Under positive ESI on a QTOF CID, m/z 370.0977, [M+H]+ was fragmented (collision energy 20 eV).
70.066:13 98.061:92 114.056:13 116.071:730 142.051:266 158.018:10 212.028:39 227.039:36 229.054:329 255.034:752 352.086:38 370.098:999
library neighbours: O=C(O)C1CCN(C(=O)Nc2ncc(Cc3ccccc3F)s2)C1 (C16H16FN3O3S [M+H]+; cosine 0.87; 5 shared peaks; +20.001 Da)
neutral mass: 369.0892
formula: C16H17ClFN3O4
precursor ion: C16H18ClFN3O4+
fragments: 255.034 C11H9ClFN2O2+; 229.054 C10H11ClFN2O+; 116.071 C5H10NO2+
rdbe: 9
smiles: O=C(O)C1CCN(C(=O)NC2CCN(c3ccc(F)c(Cl)c3)C2=O)C1
